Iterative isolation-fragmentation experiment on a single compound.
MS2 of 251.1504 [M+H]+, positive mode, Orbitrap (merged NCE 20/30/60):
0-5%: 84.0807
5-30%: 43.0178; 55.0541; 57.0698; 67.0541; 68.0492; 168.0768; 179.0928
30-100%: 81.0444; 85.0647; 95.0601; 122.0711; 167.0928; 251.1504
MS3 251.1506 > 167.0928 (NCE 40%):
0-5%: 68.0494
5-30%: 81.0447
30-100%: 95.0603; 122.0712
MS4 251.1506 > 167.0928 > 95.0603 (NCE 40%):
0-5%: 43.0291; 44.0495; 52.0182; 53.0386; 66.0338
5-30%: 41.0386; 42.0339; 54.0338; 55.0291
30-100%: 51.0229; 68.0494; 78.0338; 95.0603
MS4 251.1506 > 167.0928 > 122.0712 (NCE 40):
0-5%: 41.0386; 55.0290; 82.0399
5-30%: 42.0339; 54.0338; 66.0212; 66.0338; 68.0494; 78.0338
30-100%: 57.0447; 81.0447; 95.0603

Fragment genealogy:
C12H19N4O2+ -(C5H8O)-> C7H11N4O+ -(C2H4N2O)-> C5H7N2+
C12H19N4O2+ -(C5H8O)-> C7H11N4O+ -(CH3NO)-> C6H8N3+
Q: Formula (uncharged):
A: C12H18N4O2
Q: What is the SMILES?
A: CNc1nc(C)cc(C(=O)NCC2CCCO2)n1
